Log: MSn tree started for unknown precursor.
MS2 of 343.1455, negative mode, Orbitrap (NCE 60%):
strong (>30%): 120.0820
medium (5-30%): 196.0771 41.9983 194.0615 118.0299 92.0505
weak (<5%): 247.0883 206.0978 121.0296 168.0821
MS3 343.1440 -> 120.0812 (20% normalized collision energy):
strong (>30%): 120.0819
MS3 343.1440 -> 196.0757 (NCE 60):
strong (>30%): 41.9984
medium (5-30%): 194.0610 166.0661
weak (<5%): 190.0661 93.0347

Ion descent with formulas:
C22H19N2O2- -(C14H9NO2)-> C8H10N-
C22H19N2O2- -(C9H9NO)-> C13H10NO-
adduct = [M-H]-
formula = C22H20N2O2
smiles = Cc1cccc(C)c1NC(=O)c1ccccc1NC(=O)c1ccccc1
